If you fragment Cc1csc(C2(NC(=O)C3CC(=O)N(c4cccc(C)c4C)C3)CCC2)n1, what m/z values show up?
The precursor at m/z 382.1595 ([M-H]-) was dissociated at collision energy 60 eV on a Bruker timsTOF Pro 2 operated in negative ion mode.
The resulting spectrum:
Major: 98.0075 [C4H4NS-]	179.0287 [C8H7N2OS-]
Moderate: 107.0251 [C5H3N2O-]	120.0811 [C8H10N-]	156.0818 [C11H10N-]	174.0923 [C11H12NO-]
Minor: 97.0300 [C5H5O2-]	146.0609 [C9H8NO-]
